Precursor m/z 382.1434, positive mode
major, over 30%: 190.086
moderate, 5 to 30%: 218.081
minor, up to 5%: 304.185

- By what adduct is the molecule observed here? [M+H]+
- Mass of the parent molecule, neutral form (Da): 381.1358
- Which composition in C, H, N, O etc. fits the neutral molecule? C17H23N3O5S
- Precursor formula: C17H24N3O5S+
- Can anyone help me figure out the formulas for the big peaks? 218.081 C12H12NO3+, 190.086 C11H12NO2+
- Top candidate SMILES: COC(=O)N1CCc2ccccc2C1C(=O)N1CCN(S(C)(=O)=O)CC1
- Instrument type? Orbitrap ID-X
- Collision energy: NCE 15
